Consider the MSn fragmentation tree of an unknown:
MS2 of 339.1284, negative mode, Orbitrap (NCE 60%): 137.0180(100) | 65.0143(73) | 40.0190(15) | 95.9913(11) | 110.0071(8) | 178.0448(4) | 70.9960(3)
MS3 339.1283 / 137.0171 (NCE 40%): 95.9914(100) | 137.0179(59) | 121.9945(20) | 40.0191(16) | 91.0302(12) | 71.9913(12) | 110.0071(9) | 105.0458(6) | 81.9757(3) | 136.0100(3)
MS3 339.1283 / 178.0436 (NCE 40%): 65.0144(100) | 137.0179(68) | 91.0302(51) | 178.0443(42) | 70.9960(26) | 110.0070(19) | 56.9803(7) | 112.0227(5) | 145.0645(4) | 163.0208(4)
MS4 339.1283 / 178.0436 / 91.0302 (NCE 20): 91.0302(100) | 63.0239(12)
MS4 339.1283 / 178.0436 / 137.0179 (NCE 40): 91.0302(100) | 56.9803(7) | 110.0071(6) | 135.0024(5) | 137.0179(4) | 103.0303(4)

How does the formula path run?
C18H19N4OS-, minus C10H11NO gives C8H8N3S-, minus C2H3N gives C6H5N2S-
Q: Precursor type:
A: [M-H]-
Q: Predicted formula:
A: C18H20N4OS
Q: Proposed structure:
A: Cc1nc(C)c(-c2cc(C(=O)NCCCc3ccccc3)n[nH]2)s1
